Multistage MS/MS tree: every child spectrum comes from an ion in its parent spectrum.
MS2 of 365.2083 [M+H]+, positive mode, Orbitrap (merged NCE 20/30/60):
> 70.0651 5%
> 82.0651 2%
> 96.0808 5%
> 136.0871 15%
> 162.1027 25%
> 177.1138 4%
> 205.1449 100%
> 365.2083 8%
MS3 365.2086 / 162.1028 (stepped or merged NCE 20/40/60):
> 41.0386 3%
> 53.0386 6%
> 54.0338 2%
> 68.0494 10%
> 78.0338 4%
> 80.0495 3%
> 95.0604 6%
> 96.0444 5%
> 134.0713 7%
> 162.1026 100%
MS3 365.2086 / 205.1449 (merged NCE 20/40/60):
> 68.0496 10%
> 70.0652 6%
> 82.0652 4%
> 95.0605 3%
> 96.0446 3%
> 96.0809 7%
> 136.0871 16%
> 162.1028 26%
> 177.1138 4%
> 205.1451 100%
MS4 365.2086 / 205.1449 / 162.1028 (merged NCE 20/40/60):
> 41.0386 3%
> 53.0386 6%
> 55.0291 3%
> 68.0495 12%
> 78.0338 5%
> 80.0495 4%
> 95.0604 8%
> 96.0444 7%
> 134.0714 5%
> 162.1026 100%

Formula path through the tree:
C20H25N6O+, minus C11H13N3O gives C9H12N3+
C20H25N6O+, minus C9H8N2O gives C11H17N4+, minus C2H5N gives C9H12N3+
Formula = C20H24N6O
Smiles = c1ccc(-c2noc(CCN3CCCC(c4n[nH]c(C5CC5)n4)C3)n2)cc1
